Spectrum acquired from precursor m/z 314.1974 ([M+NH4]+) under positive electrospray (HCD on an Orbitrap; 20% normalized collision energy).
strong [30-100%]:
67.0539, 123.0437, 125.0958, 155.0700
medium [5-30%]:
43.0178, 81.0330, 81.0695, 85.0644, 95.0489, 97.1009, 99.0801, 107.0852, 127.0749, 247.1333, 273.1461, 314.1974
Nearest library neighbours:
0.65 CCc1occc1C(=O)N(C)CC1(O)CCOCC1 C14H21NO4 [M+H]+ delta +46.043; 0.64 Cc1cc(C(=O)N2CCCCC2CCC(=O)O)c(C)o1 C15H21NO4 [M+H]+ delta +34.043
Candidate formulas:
C17H28S2 (+1.1 ppm), C16H24O5 (+4.1 ppm), C14H26F2O2S (+4.8 ppm); 11 CHNOPSFCl formulas within 5 ppm
Molecular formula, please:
C16H24O5
Which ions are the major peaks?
155.0700 C8H11O3+; 125.0958 C8H13O+; 123.0437 C7H7O2+; 99.0801 C6H11O+; 67.0539 C5H7+
Calc. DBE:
5
What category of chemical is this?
Alcohols and polyols
Natural-product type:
Terpenoids / Meroterpenoids / Miscellaneous meroterpenoids
Top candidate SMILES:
CC(C)=CCC1OC1(C)C1(O)C(OC)C(=O)CCC12CO2
Identified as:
Ovalicin
Which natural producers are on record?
Pseudallescheria boydii
